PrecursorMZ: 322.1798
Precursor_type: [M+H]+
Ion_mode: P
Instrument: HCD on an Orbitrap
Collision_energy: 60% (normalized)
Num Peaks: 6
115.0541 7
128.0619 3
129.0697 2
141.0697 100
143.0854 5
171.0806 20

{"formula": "C21H23NO2", "groups": "methoxy, secondary amine, benzene ring", "name": "N-[(2-methoxynaphthalen-1-yl)methyl]-2-(4-methoxyphenyl)ethanamine", "smiles": "c1(CNCCc2ccc(OC)cc2)c(OC)ccc2ccccc12"}
